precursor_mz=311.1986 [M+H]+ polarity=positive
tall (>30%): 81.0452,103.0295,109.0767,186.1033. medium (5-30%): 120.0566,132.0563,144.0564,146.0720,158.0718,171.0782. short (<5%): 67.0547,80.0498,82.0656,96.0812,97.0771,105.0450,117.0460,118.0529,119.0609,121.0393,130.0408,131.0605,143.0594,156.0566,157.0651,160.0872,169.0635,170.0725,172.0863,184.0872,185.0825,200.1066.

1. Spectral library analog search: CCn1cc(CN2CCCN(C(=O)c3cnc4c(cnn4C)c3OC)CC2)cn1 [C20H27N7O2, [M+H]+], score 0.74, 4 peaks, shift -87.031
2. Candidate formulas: C17H22N6 (+2.3 ppm), C15H32Cl2N2 (-9.4 ppm), C18H27FO3 (-10.0 ppm); 24 CHNOPSFCl formulas within 10 ppm
3. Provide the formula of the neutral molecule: C17H22N6
4. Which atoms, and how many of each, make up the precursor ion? C17H23N6+
5. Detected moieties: tertiary amine; nitrile; pyridine; piperazine; imidazole
6. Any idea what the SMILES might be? C1C(C)N(Cc2nccn2CC)CCN1c1ccc(C#N)cn1
7. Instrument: Bruker timsTOF Pro 2
8. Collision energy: 60 eV
9. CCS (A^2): 181.7
